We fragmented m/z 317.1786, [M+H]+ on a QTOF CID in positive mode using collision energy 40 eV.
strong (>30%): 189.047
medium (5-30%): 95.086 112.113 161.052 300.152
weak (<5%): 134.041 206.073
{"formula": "C17H21FN4O", "name": "1-{1-[3-fluoro-4-(1H-pyrazol-1-yl)benzoyl]-3-methylpiperidin-2-yl}methanamine", "smiles": "CC1CCCN(C(=O)c2ccc(-n3cccn3)c(F)c2)C1CN"}
